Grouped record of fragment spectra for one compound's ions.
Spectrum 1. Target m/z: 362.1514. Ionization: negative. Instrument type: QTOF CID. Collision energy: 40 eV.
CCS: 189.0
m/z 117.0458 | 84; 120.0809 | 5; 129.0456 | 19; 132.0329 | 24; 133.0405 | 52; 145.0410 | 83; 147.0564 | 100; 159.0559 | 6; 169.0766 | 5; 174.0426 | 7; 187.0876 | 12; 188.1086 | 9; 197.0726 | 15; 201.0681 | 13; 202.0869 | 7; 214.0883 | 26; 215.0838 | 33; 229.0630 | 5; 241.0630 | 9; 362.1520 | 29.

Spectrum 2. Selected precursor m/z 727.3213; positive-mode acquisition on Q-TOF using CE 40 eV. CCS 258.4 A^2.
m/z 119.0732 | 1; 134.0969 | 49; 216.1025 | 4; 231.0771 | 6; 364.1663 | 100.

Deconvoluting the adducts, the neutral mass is 363.1587 from 362.1514 as [M-H]-, 363.1570 from 727.3213 as [2M+H]+.
formula	C21H21N3O3
fragments	from the [M-H]- precursor, 215.0838 C12H11N2O2-; 147.0564 C8H7N2O-; 145.0410 C8H5N2O-; 133.0405 C7H5N2O-; 117.0458 C7H5N2-
smiles	CCc1ccccc1N1CC(C(=O)N2CC(=O)Nc3ccccc32)CC1=O
